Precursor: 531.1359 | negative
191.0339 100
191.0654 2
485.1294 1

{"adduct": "[M+HCOO]-", "neutral_mass": "486.1373", "formula": "C21H26O13", "class": "Phenylpropanoids and polyketides > Coumarins and derivatives", "np_class": "Shikimates and Phenylpropanoids / Coumarins / Simple coumarins", "groups": "alcohol; methoxy; glycoside; benzene ring", "smiles": "COc1cc2ccc(=O)oc2cc1OC1OC(COC2OCC(O)C(O)C2O)C(O)C(O)C1O", "name": "Fabiatrin", "reported_from": "Atractylodes lancea", "instrument": "Orbitrap ID-X", "collision_energy": "NCE 15%"}
